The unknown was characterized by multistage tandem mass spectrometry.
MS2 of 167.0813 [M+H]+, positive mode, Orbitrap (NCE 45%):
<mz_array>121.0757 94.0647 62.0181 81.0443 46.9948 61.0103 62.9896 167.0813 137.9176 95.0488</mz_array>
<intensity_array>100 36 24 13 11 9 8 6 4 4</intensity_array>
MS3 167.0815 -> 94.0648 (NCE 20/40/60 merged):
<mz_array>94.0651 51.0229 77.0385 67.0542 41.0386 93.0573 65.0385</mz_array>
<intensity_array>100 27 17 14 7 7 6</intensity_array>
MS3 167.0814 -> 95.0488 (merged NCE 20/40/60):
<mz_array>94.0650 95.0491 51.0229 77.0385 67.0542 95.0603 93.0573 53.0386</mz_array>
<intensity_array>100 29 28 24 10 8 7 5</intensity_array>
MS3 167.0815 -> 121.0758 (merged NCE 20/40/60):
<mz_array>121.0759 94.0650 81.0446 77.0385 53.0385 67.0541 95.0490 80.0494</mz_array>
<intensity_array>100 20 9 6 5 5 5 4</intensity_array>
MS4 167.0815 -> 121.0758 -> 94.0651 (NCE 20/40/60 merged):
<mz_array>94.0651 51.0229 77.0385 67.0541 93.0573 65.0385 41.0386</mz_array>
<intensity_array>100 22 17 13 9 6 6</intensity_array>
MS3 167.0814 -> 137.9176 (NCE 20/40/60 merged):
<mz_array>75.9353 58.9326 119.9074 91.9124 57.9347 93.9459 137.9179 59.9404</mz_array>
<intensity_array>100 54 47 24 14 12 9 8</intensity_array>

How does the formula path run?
C8H11N2O2+ -(C2H3NO2)-> C6H8N+
C8H11N2O2+ -(CH2O2)-> C7H9N2+ -(CHN)-> C6H8N+
1. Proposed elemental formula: C8H10N2O2
2. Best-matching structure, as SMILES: O=C(O)C1CCc2[nH]ncc2C1
3. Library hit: 4,5,6,7-Tetrahydro-1H-indazole-5-carboxylic acid
